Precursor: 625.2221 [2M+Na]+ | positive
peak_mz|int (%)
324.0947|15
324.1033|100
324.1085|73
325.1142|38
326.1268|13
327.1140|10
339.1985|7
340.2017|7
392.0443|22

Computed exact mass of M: 301.1175
Suggest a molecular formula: C14H15N5O3
Instrument: Bruker timsTOF Pro 2
Collision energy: 20 eV
Collision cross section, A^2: 246.2
